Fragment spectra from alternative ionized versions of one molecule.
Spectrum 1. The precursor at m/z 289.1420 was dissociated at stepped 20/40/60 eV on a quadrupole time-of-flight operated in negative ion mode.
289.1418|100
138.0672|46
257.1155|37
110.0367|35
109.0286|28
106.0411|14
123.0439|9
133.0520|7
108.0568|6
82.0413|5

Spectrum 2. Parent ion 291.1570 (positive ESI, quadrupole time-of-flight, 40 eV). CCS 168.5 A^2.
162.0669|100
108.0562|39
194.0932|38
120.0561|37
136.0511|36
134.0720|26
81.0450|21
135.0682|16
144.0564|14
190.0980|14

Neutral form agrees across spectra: 290.1493 from 289.1420 as [M-H]-; 290.1497 from 291.1570 as [M+H]+.
Q: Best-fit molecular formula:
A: C13H18N6O2
Q: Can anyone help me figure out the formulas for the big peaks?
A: from the [M-H]- precursor, 257.1155 C12H13N6O-, 138.0672 C6H8N3O-, 133.0520 C6H5N4-, 110.0367 C4H4N3O-, 106.0411 C5H4N3-
Q: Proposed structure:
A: CCOc1cncc(N2CC(OC)CC2c2ncn[nH]2)n1
